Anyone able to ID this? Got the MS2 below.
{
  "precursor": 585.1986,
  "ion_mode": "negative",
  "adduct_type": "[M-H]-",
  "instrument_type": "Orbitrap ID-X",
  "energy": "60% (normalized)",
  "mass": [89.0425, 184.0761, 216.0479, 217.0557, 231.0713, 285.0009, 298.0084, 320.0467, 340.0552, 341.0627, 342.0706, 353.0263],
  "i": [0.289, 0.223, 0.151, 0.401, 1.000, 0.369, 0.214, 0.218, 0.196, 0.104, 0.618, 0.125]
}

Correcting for [M-H]-, the parent compound comes out at 585.1986 + 1.0073 = 586.2059 Da.
formula_candidates=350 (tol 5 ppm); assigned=C34H35ClN2O3S; error=+0.3 ppm; rdbe=18
Key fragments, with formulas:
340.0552 C19H15ClNOS-, loss of C15H19NO2
89.0425 C4H9S-, loss of C30H25ClN2O3
Q: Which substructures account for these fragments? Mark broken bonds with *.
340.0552 *Oc1ccc2c(c1)c(SC(C)(C)C)c(*)n2Cc1ccc(Cl)cc1
89.0425 *SC(C)(C)C
Is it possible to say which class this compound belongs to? Organoheterocyclic compounds / Quinolines and derivatives
The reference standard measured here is Quiflapon, C34H35ClN2O3S, c12ccccc1nc(COc1ccc3c(c1)c(SC(C)(C)C)c(CC(C)(C)C(=O)O)n3Cc1ccc(Cl)cc1)cc2.
